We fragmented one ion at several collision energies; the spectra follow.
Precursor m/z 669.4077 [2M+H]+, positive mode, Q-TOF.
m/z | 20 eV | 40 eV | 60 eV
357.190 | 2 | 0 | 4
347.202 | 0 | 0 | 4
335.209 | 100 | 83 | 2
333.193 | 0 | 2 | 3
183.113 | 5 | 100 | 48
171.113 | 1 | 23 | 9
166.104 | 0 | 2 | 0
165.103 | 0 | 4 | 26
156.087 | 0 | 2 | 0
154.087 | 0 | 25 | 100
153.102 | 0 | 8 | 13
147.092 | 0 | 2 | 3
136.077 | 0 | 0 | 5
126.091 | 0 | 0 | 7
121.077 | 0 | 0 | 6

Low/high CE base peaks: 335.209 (C17H27N4O3+) / 154.087 (C8H12NO2+).
Question: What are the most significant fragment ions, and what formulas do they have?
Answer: 335.209 C17H27N4O3+, 183.113 C9H15N2O2+, 171.113 C8H15N2O2+, 165.103 C9H13N2O+, 154.087 C8H12NO2+, 153.102 C8H13N2O+
Question: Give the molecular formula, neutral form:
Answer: C17H26N4O3
Question: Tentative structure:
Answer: O=C(NCC1CCCOC1c1cn[nH]c1)N1CCC2CCC(O)C21
